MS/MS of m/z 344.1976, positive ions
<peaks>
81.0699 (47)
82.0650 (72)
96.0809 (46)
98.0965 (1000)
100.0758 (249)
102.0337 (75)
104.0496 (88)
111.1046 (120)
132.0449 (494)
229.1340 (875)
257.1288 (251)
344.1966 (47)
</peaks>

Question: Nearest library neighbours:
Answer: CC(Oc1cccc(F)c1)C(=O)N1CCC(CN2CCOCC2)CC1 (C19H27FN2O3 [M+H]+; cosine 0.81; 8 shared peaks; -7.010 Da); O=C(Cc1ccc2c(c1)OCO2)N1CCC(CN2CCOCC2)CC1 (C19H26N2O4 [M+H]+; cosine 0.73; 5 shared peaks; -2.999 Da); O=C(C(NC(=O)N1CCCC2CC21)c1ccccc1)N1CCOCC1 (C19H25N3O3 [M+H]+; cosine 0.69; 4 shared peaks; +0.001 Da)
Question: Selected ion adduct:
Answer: [M+H]+
Question: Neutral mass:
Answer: 343.1896
Question: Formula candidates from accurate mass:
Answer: C19H25N3O3 (+2.1 ppm), C9H26FN9O2S (-3.2 ppm), C15H21N9O (+10.0 ppm); 40 CHNOPSFCl formulas within 10 ppm
Question: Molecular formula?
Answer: C19H25N3O3
Question: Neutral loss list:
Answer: C4H9NO (morpholine) to 257.1288
Question: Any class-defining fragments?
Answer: 100.0758 = methylene-morpholinium
Question: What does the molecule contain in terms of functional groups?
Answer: amide; tertiary amine; nitrile; benzene ring; piperidine; morpholine
Question: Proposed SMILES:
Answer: N#Cc1cccc(OCC(=O)N2CCC(CN3CCOCC3)CC2)c1
Question: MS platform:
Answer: Bruker timsTOF Pro 2
Question: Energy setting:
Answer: 40 eV
Question: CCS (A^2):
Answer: 177.6
